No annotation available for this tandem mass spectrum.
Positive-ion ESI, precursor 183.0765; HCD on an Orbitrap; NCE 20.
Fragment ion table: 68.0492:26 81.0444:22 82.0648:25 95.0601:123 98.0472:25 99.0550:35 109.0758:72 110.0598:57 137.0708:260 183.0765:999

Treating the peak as [M+H]+ leaves a neutral of 183.0765 - 1.0073 = 182.0692 Da.
Only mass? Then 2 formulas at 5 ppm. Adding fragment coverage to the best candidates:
C8H10N2O3 +0.4 ppm, 100%
C6H12F2N2S +1.6 ppm, 8%
m/z 137.0708 is explained by C8H10N2O3 as C7H9N2O+; no subformula of C6H12F2N2S matches it.
The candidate C8H10N2O3 wins on explained fragment intensity; error +0.4 ppm, RDBE 5.
MS2 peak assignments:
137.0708 C7H9N2O+, loss of formic acid (or H2O + CO) (CH2O2)
109.0758 C6H9N2+, loss of C2H2O3
99.0550 C4H7N2O+, loss of C4H4O2
95.0601 C5H7N2+, loss of C3H4O3
Identified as Cn1cc(OC2(C(=O)O)CC2)cn1 (molecular formula C8H10N2O3).
